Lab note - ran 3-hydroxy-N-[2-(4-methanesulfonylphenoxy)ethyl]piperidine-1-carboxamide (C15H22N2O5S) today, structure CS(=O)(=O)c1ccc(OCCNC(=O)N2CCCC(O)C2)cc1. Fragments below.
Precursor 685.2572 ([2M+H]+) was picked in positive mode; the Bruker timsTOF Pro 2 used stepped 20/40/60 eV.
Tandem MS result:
84.0814   31%, 102.0926   12%, 128.0706   16%, 216.0688   9%, 343.1317   100%
CCS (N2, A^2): 239.1
